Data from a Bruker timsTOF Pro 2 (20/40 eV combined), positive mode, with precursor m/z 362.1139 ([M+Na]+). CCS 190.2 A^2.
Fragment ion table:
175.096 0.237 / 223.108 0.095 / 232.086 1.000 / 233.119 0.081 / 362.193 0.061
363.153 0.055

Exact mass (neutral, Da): 339.1237
Formula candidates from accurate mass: C17H22ClNO4 (+2.8 ppm), C17H23Cl2N3 (-6.6 ppm), C10H19ClFN7O3 (+7.3 ppm); 60 CHNOPSFCl formulas within 10 ppm
Provide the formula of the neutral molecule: C17H22ClNO4
Substructures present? carboxylic acid; amide; methoxy; benzene ring; piperidine; aryl chloride
Write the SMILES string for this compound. COC(C)(C(=O)O)C(=O)N1CCC(Cc2ccccc2Cl)CC1
Name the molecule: 3-{4-[(2-chlorophenyl)methyl]piperidin-1-yl}-2-methoxy-2-methyl-3-oxopropanoic acid
